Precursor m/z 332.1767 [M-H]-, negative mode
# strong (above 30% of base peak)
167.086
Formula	C21H23N3O
Precursor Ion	C21H22N3O-
Smiles	Cc1cc(NC(=O)C(c2ccccc2)c2ccccc2)n(C(C)C)n1
Instrument	Orbitrap ID-X
Collision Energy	NCE 30
